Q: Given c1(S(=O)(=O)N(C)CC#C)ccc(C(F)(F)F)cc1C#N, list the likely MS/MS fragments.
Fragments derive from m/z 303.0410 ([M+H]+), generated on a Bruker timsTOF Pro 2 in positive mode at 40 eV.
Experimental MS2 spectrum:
68.0487 56 / 133.0502 10 / 143.0782 16 /
155.0588 6 / 159.0474 8 / 170.0216 100 /
170.0265 24 / 184.0388 16 / 185.0420 15 /
192.0590 3 / 212.0675 5
CCS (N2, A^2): 155.5
